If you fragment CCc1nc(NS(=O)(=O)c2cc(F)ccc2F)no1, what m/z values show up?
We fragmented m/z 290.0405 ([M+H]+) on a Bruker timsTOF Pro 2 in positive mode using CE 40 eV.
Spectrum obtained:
<pre>
  (101.0206 18)
  (113.0206 100)
  (113.0600 8)
  (123.0363 5)
  (128.0281 3)
  (128.0323 8)
  (129.0155 9)
  (132.9932 7)
  (141.0262 16)
  (160.9878 45)
  (170.0523 7)
  (176.9820 10)
</pre>
CCS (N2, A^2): 155.1
